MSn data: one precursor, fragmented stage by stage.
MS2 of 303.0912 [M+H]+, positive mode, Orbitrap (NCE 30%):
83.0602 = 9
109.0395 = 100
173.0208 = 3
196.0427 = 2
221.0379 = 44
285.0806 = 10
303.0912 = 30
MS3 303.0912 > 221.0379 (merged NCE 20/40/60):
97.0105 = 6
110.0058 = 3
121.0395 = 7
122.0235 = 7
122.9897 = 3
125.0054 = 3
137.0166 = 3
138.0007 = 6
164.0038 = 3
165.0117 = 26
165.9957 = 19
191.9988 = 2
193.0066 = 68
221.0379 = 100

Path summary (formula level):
C14H15N4O2S+ -(C4H6N2)-> C10H9N2O2S+
Molecular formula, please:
C14H14N4O2S
Connectivity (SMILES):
CCOc1ccc2nc(NC(=O)c3ccnn3C)sc2c1
